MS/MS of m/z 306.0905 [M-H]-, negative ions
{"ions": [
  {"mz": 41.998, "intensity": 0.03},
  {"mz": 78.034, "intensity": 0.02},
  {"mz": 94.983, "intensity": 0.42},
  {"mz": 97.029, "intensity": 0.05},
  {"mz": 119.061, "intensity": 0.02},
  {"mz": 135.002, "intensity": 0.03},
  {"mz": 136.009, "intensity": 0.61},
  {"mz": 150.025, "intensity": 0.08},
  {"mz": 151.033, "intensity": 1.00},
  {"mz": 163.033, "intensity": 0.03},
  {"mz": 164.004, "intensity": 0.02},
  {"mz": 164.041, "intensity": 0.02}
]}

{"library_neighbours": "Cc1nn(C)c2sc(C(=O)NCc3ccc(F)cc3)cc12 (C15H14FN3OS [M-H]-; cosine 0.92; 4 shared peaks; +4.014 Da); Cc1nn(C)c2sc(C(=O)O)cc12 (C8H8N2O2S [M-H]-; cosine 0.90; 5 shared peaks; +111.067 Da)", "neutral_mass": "307.0991", "candidate_formulas": "C9H18ClN7OS (-1.4 ppm), C15H18NO4P (+1.4 ppm), C12H19F2N3S2 (-3.5 ppm), C14H17N3O3S (-4.2 ppm); 23 CHNOPSFCl formulas within 5 ppm", "formula": "C14H17N3O3S", "fragments": "163.033 C8H7N2S-; 151.033 C7H7N2S-; 150.025 C7H6N2S-; 136.009 C6H4N2S-; 97.029 C5H5O2-; 41.998 CNO-", "groups": "carboxylic acid; amide; pyrrolidine; thiophene; pyrazole", "smiles": "Cc1nn(C)c2sc(C(=O)N3CCC(CC(=O)O)C3)cc12", "instrument": "Orbitrap ID-X", "collision_energy": "60% (normalized)"}
